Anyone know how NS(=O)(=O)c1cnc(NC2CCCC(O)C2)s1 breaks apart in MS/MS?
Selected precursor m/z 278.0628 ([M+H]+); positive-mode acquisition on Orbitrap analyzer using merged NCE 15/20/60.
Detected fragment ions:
53.0385 4 C4H5+
72.9979 3
79.0541 21 C6H7+
81.0697 42 C6H9+
100.0088 12 C3H4N2S+
101.0166 4 C3H5N2S+
179.9896 24 C3H6N3O2S2+
218.0055 3 C6H8N3O2S2+
260.0523 34 C9H14N3O2S2+
278.0630 100 C9H16N3O3S2+
